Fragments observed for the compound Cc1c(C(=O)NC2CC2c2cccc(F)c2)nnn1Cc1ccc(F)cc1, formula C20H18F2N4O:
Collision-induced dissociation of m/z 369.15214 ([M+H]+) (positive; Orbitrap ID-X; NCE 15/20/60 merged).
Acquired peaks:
peak_mz | Abundance
83.02883 | 2
109.04451 | 100
115.05386 | 2
121.04450 | 2
135.06018 | 19
218.07246 | 10
235.09906 | 6
236.08298 | 18
247.09884 | 4
369.15140 | 6
